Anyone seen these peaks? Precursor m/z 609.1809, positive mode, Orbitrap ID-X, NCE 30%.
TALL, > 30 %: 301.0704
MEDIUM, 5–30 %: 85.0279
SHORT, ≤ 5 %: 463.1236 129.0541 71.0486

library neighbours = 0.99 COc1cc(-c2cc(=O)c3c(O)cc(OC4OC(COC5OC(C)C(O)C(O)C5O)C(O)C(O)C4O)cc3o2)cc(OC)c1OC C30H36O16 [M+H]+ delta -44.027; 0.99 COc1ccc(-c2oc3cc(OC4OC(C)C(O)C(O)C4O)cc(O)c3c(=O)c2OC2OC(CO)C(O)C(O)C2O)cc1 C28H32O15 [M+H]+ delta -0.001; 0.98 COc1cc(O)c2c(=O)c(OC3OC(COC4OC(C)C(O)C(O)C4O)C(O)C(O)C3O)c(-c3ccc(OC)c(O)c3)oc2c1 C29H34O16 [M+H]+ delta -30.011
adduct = [M+H]+
formula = C28H32O15
class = Phenylpropanoids and polyketides > Flavonoids > Flavonoid glycosides
np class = Shikimates and Phenylpropanoids / Flavonoids
smiles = COc1ccc(-c2cc(=O)c3c(O)cc(OC4OC(COC5OC(C)C(O)C(O)C5O)C(O)C(O)C4O)cc3o2)cc1O
name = diosmin
reported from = Citrus reticulata, Citrus deliciosa and 19 more
